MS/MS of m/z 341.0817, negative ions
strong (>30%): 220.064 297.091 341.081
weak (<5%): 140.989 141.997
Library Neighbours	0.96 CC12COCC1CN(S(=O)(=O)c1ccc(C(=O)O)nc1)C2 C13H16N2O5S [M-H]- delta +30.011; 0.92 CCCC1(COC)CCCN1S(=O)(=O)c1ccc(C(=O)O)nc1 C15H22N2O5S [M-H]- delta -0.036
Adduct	[M-H]-
Formula	C14H18N2O6S
Smiles	O=C(O)c1ccc(S(=O)(=O)N2CCOC3(CCOCC3)C2)cn1
Instrument	Bruker timsTOF Pro 2
Collision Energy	20 eV
Ccs	187.4
